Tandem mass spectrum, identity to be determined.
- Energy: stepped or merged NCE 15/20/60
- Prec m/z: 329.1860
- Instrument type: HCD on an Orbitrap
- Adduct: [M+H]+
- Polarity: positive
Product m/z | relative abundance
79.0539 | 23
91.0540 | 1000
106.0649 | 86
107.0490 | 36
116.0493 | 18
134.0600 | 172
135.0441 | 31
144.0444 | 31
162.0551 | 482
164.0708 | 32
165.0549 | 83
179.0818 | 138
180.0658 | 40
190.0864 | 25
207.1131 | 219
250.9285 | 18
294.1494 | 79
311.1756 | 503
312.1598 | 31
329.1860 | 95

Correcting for [M+H]+, the parent compound comes out at 329.1860 - 1.0073 = 328.1787 Da.
19 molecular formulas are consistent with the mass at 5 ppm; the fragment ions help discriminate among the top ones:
C19H24N2O3 +0.1 ppm, 97%
C14H25ClN6O +2.7 ppm, 89%
C13H25N6O2P +3.2 ppm, 74%
m/z 165.0549 is explained by C19H24N2O3 as C9H9O3+; no subformula of C14H25ClN6O matches it.
Formula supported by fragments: C19H24N2O3, +0.1 ppm, RDBE 9.
What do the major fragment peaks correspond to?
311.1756 C19H23N2O2+, loss of water (H2O)
207.1131 C11H15N2O2+, loss of C8H10O
179.0818 C9H11N2O2+, loss of C10H14O
162.0551 C9H8NO2+, loss of C10H17NO
134.0600 C8H8NO+, loss of C11H17NO2
106.0649 C7H8N+, loss of C12H17NO3
91.0540 C7H7+, loss of C12H18N2O3; benzyl/tropylium
Likely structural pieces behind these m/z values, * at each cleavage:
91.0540 *Cc1ccccc1
So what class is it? Benzene and substituted derivatives / Benzoic acids and derivatives
The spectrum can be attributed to labetalol, C19H24N2O3, CC(CCc1ccccc1)NCC(O)c1ccc(O)c(C(N)=O)c1.
